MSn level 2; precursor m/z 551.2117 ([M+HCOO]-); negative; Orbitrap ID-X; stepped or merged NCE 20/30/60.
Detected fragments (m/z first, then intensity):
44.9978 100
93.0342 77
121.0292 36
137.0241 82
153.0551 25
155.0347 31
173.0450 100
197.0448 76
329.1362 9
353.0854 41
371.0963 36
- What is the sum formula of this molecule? C26H34O10
- Main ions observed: 153.0551 C8H9O3-; 121.0292 C7H5O2-; 93.0342 C6H5O-; 44.9978 CHO2-
- Superclass/class: Phenylpropanoids and polyketides / 2-arylbenzofuran flavonoids
- Assign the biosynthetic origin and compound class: Shikimates and Phenylpropanoids; Lignans; Neolignans
- SMILES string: COc1cc(C2Oc3c(OC)cc(CCCO)cc3C2CO)ccc1OC1OC(C)C(O)C(O)C1O
- Assigned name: Icariside E4
- Reported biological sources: Acer truncatum, Acer saccharum
